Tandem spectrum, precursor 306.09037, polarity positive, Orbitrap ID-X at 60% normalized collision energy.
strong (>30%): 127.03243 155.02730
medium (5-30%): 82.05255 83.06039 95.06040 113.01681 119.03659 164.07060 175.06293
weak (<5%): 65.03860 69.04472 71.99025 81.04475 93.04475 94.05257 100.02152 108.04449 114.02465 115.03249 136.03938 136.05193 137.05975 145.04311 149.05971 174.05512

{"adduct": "[M+H]+", "formula": "C14H15N3O3S", "smiles": "c1(SCC(=O)Nc2ccc3c(c2)OCCO3)nccn1C"}
